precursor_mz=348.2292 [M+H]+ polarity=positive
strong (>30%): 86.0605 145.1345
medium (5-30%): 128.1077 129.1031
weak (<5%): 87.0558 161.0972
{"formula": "C19H29N3O3", "fragments": "145.1345 C7H17N2O+, 129.1031 C6H13N2O+, 128.1077 C7H14NO+, 86.0605 C4H8NO+", "name": "N-{2-[(propan-2-yl)({[(1r,3r)-3-(3-methoxyphenyl)cyclobutyl]carbamoyl})amino]ethyl}acetamide", "smiles": "COc1cccc(C2CC(NC(=O)N(CCNC(C)=O)C(C)C)C2)c1", "instrument": "Bruker timsTOF Pro 2", "collision_energy": "stepped 20/40/60 eV", "ccs": "196.8"}
